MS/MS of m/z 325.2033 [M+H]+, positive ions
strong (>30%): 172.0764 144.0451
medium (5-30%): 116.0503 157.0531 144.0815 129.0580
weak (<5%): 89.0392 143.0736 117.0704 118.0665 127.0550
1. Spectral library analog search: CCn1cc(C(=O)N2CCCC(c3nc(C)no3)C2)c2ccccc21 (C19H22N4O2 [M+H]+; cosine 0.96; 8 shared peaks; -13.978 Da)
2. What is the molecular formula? C19H24N4O
3. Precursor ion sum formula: C19H25N4O+
4. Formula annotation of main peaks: 172.0764 C11H10NO+, 144.0451 C9H6NO+, 116.0503 C8H6N+
5. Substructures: amide; benzene ring; indole; imidazole
6. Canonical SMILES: c1c(C(=O)NCC(C)Cn2ccnc2C)c2ccccc2n1CC
7. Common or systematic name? 1-ethyl-N-[2-methyl-3-(2-methyl-1H-imidazol-1-yl)propyl]-1H-indole-3-carboxamide
8. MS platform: Bruker timsTOF Pro 2
9. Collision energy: 60 eV
10. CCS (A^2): 181.6
